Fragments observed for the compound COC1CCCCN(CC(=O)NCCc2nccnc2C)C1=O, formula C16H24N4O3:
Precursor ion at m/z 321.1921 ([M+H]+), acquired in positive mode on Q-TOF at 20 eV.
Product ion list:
over 30%: m/z 184.097 [C9H14NO3+]
5 to 30%: m/z 128.108 [C7H14NO+] 156.102 [C8H14NO2+] 321.193 [C16H25N4O3+]
up to 5%: m/z 98.098 [C6H12N+] 303.182 [C16H23N4O2+]
Collision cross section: 170.5
